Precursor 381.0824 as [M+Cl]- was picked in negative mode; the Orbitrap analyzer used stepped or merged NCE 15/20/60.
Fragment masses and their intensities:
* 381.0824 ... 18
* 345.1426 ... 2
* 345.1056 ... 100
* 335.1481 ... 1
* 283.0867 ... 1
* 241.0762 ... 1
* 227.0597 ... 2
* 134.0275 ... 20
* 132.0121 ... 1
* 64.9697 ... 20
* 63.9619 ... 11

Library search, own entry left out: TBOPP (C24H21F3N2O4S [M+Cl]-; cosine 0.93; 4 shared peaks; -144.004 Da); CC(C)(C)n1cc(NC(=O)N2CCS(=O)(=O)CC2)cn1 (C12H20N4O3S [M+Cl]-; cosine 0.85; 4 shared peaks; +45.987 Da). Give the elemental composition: C13H22N4O3S2. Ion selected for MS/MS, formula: C13H22ClN4O3S2-. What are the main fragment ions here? 345.1056 C13H21N4O3S2-, 134.0275 C4H8NO2S-, 64.9697 HO2S-, 63.9619 O2S-. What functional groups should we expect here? alcohol; sulfonamide; thioether. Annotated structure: CSCC(C)(O)CNc1ccc(S(=O)(=O)NCC2CC2)nn1. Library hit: N-(cyclopropylmethyl)-6-{[2-hydroxy-2-methyl-3-(methylsulfanyl)propyl]amino}pyridazine-3-sulfonamide.
